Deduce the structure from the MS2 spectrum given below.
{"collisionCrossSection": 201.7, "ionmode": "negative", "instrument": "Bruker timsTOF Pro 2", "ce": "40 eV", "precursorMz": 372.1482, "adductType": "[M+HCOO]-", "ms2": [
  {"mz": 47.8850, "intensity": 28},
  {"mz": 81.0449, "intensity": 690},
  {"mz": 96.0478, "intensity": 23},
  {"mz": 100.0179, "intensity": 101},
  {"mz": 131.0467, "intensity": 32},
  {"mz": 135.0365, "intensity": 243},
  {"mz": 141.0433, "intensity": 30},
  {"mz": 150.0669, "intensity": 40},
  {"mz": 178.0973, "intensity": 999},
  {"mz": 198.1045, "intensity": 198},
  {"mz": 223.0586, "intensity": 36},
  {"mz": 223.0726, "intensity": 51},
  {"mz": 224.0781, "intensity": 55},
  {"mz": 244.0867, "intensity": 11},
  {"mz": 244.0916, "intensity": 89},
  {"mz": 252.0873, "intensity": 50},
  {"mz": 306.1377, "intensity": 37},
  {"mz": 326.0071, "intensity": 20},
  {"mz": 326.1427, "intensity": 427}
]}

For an [M+HCOO]- ion, the uncharged species has mass 372.1482 - 44.9982 = 327.1500 Da.
36 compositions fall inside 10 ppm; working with C17H18FN5O (+1.4 ppm; RDBE 11).
Can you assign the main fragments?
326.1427 C17H17FN5O-, loss of formic acid from the adduct (CH2O2)
178.0973 C9H12N3O-, loss of C9H7FN2O2
135.0365 C7H4FN2-, loss of C11H15N3O3
100.0179 C7H2N-, loss of C11H17FN4O3
81.0449 C4H5N2-, loss of C14H14FN3O3
Each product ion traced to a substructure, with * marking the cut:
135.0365 *N(*)c1ccc(C#N)cc1F
100.0179 *c1ccc(C#N)cc1*
81.0449 *c1cnn(C)c1
Our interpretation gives N-[1-(4-cyano-2-fluorophenyl)piperidin-4-yl]-1-methyl-1H-pyrazole-4-carboxamide (C17H18FN5O): Cn1cc(C(=O)NC2CCN(c3ccc(C#N)cc3F)CC2)cn1
